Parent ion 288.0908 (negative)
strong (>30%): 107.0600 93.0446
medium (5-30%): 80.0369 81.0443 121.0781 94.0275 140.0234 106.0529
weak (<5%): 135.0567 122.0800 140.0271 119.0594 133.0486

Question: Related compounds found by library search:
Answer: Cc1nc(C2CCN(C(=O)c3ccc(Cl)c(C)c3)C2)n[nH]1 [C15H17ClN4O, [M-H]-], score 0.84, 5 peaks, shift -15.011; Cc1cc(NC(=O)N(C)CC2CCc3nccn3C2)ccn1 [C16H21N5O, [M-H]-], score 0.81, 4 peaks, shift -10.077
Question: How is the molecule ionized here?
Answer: [M-H]-
Question: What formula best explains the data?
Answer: C15H16ClN3O
Question: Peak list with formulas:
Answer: 107.0600 C6H7N2-, 93.0446 C5H5N2-, 80.0369 C4H4N2-
Question: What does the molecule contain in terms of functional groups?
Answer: amide; benzene ring; imidazole; aryl chloride
Question: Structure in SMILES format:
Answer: Cc1cc(NC(=O)C2CCc3nccn3C2)ccc1Cl
Question: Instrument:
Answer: Bruker timsTOF Pro 2
Question: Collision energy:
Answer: 60 eV
Question: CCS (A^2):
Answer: 190.0
